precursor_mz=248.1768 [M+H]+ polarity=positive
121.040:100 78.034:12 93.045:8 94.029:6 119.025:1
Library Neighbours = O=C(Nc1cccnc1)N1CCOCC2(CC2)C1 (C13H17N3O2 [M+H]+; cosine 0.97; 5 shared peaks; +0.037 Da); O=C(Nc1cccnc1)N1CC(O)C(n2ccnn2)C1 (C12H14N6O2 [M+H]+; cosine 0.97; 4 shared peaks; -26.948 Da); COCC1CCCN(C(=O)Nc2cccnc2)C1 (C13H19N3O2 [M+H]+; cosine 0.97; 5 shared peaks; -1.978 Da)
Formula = C14H21N3O
Precursor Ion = C14H22N3O+
Fragments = 121.040 C6H5N2O+; 93.045 C5H5N2+; 78.034 C5H4N+
Smiles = CC1CCCC(C)N(C(=O)Nc2cccnc2)C1
Name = 2,6-dimethyl-N-(pyridin-3-yl)azepane-1-carboxamide
Instrument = Bruker timsTOF Pro 2
Collision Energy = 60 eV
Ccs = 163.4
